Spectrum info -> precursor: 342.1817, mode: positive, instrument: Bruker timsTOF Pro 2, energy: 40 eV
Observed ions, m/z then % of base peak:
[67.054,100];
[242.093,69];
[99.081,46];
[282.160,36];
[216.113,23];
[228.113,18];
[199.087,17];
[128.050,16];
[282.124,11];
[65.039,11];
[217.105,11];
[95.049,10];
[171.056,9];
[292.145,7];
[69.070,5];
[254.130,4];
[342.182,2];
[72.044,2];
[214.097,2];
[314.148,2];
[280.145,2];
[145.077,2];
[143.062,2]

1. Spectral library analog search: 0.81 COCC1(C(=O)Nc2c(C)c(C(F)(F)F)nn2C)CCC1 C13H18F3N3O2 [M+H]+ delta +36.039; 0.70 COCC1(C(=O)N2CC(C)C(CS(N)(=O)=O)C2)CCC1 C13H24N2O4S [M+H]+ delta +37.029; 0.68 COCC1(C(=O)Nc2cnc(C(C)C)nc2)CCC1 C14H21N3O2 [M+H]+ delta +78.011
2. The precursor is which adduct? [M+H]+
3. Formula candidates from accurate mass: C19H23N3O3 (+1.4 ppm), C16H24FN3O4 (-1.9 ppm), C16H27N3O3S (-8.5 ppm), C16H24F5NO (-9.9 ppm); 43 CHNOPSFCl formulas within 10 ppm
4. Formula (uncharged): C19H23N3O3
5. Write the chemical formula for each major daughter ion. 242.093 C13H12N3O2+, 99.081 C6H11O+, 67.054 C5H7+
6. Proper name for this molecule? N-ethyl-2-[1-(methoxymethyl)cyclobutaneamido]quinoline-4-carboxamide
7. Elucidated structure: CCNC(=O)c1cc(NC(=O)C2(COC)CCC2)nc2ccccc12
